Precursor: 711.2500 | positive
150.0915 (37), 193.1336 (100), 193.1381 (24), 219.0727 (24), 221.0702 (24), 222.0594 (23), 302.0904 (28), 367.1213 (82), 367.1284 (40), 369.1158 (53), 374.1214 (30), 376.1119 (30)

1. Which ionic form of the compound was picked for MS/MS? [2M+Na]+
2. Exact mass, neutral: 344.1292
3. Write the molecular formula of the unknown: C19H21ClN2O2
4. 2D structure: COc1ccccc1N1CCN(C(=O)Cc2ccccc2Cl)CC1
5. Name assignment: 2-(2-chlorophenyl)-1-[4-(2-methoxyphenyl)piperazin-1-yl]ethan-1-one
6. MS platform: Bruker timsTOF Pro 2
7. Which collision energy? 60 eV
8. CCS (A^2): 272.0
